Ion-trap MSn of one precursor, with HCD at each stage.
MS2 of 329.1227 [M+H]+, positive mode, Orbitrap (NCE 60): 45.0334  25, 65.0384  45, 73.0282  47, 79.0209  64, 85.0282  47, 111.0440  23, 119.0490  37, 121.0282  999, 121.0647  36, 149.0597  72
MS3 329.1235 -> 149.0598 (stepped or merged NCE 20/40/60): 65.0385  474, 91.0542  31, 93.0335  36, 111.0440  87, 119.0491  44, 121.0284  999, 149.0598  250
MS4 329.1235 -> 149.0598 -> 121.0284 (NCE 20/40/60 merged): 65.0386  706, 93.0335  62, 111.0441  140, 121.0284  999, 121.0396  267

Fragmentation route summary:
C15H21O8+ -(C6H12O6)-> C9H9O2+ -(C2H4)-> C7H5O2+
{"formula": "C15H20O8", "smiles": "O=C(CCOC1OC(CO)C(O)C(O)C1O)c1ccc(O)cc1", "main_family": "Pinaceae"}
